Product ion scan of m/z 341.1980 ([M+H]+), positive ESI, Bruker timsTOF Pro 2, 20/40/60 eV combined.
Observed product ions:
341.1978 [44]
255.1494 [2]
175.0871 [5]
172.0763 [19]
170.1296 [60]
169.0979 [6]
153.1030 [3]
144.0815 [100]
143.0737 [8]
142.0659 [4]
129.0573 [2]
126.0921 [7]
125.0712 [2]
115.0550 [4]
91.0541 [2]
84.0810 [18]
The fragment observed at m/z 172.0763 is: C11H10NO+. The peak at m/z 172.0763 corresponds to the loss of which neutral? C8H15N3O. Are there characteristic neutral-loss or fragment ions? 84.0810 = tetrahydropyridinium (piperidine type). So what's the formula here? C19H24N4O2. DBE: 10. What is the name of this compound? 1-{1-[2-(6-methyl-1H-indol-3-yl)acetyl]piperidin-4-yl}imidazolidin-2-one. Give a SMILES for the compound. c1(CC(=O)N2CCC(N3CCNC3=O)CC2)c[nH]c2cc(C)ccc12.
